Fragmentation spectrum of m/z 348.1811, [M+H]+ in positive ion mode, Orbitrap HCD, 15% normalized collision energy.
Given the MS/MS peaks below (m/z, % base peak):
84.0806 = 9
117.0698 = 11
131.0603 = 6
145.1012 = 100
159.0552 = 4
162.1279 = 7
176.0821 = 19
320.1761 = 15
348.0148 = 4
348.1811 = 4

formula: C20H21N5O
precursor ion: C20H22N5O+
fragments: 162.1279 C11H16N+, 145.1012 C11H13+, 117.0698 C9H9+, 84.0806 C5H10N+
smiles: CC1(c2ccccc2)CC(NC(=O)Cc2ccc(-n3cnnn3)cc2)C1
